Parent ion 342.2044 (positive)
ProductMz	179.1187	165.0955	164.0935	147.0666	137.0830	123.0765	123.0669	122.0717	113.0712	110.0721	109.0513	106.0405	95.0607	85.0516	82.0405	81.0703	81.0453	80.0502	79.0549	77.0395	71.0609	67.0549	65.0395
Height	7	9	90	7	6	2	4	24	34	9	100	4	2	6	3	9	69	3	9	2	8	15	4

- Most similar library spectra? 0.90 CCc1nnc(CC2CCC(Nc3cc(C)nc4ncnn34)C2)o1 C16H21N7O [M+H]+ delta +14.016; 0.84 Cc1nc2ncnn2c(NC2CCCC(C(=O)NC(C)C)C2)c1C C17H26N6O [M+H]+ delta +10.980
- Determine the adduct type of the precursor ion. [M+H]+
- Formula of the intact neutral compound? C17H23N7O
- Main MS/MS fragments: 164.0935 C7H10N5+, 113.0712 C5H9N2O+, 81.0453 C4H5N2+, 79.0549 C6H7+, 67.0549 C5H7+
- Proposed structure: CCc1nnc(CC2CCC(Nc3c(C)c(C)nc4ncnn34)C2)o1
- MS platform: Bruker timsTOF Pro 2
- Collision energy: 60 eV
- CCS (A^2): 183.1
